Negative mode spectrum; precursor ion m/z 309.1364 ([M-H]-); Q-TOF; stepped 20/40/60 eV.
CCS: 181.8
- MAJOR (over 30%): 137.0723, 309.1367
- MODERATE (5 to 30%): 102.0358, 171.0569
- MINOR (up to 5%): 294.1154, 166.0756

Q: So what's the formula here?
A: C17H18N4O2
Q: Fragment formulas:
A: 294.1154 C16H14N4O2-, 171.0569 C10H7N2O-, 137.0723 C7H9N2O-, 102.0358 C7H4N-
Q: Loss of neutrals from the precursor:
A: CH3 (a methyl radical) to 294.1154
Q: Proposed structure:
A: CCCn1nc(C(=O)NC(C)c2ccc(C#N)cc2)ccc1=O
